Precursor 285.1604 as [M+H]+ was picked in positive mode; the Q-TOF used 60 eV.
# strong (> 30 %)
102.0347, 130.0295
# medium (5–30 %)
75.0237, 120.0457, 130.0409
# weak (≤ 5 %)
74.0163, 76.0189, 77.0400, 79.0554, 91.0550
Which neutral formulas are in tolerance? C17H20N2O2 (+2.3 ppm), C11H22F2N2O4 (-5.8 ppm), C13H26ClFO3 (-8.2 ppm), C14H24N2O2S (-9.6 ppm); 23 CHNOPSFCl formulas within 10 ppm
Give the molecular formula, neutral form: C17H20N2O2
Assigned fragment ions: 130.0409 C9H6O+, 130.0295 C8H4NO+, 102.0347 C7H4N+
Neutral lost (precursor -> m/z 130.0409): C8H15N2O
Peaks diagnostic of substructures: 77.0400 = phenyl
SMILES: N#Cc1cccc(C(=O)N2CCC3(CCOCC3)CC2)c1
